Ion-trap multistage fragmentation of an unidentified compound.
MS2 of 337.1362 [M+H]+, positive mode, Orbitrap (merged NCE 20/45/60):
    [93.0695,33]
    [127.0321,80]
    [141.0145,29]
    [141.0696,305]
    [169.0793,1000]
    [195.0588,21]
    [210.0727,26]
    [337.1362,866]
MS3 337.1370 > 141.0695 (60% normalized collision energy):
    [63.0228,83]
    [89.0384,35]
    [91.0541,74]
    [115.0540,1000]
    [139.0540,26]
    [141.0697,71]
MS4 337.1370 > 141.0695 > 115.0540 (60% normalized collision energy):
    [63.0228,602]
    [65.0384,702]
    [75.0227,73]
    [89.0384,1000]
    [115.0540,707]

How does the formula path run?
C20H21N2OS+ -(C9H12N2OS)-> C11H9+ -(C2H2)-> C9H7+
Question: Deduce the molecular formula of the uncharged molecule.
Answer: C20H20N2OS
Question: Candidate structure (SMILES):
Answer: CC1CCc2nc(NC(=O)Cc3cccc4ccccc34)sc2C1
